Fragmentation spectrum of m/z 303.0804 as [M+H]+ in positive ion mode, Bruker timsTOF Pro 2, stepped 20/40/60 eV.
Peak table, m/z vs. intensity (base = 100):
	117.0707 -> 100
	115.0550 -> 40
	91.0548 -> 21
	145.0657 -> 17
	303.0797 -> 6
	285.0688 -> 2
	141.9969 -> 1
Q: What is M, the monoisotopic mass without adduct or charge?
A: 302.0725
Q: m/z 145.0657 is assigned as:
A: C10H9O+
Q: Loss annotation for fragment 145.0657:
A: C5H6N2O2S
Q: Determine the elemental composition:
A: C15H14N2O3S
Q: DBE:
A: 10
Q: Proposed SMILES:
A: c1ccccc1C1(C(=O)NCc2nc(C(=O)O)cs2)CC1
Q: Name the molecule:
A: 2-{[(1-phenylcyclopropyl)formamido]methyl}-1,3-thiazole-4-carboxylic acid
